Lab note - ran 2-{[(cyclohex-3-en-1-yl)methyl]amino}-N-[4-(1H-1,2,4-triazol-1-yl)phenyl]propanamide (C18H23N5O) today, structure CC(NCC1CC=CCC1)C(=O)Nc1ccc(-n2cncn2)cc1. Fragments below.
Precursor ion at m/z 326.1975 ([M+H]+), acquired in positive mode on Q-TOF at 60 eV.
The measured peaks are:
   ProductMz       height          Ion
======================================
      67.056           11        C5H7+
      77.040           12        C6H5+
      91.055           16        C7H7+
      93.071           39        C7H9+
      95.087          100       C7H11+
     134.072            8
     138.128           10      C9H16N+
CCS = 192.7
